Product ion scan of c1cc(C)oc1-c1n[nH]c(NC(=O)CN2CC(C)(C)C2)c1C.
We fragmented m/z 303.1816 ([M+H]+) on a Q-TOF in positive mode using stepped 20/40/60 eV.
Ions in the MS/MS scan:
69.0704:3 98.0970:100 119.0609:3 148.0873:3 178.0981:12 190.0981:17 218.0931:8 247.1197:3 303.1821:71
